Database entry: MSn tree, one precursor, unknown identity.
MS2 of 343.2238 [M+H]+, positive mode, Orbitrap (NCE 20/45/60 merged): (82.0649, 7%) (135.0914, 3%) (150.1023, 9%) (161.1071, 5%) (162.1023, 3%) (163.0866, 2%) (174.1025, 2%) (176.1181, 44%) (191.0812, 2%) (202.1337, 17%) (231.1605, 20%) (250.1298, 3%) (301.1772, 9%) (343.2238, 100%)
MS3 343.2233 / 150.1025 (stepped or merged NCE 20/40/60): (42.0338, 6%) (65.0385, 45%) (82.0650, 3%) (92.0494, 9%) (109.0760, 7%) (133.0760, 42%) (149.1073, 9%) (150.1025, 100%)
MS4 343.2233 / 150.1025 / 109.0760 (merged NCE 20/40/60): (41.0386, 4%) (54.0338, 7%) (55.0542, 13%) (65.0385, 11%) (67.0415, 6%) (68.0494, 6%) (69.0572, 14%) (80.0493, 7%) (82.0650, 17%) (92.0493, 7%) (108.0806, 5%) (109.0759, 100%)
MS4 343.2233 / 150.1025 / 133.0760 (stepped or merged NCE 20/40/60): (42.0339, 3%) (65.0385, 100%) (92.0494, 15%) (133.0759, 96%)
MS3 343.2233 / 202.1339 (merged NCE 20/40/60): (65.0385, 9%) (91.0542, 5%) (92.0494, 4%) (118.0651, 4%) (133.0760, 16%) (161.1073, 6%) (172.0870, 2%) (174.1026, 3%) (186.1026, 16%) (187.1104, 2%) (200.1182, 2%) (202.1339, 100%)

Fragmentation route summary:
C18H27N6O+, minus C10H15N3O gives C8H12N3+, minus C2H3N gives C6H9N2+
C18H27N6O+, minus C10H15N3O gives C8H12N3+, minus H3N gives C8H9N2+
C18H27N6O+, minus C6H11N3O gives C12H16N3+
{"formula": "C18H26N6O", "smiles": "Cc1nc2c(c(N3CCN(Cc4nc(C(C)C)no4)CC3)n1)CCC2"}
